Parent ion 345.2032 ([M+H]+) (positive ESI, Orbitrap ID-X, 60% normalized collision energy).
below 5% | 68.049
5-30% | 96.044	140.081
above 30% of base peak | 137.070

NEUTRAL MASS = 344.1961
FORMULA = C17H24N6O2
FRAGMENTS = 140.081 C6H10N3O+, 137.070 C7H9N2O+, 96.044 C5H6NO+, 68.049 C4H6N+
SMILES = Cc1nn(C)c(C)c1C(=O)N1CCC(Oc2ccc(N(C)C)nn2)C1
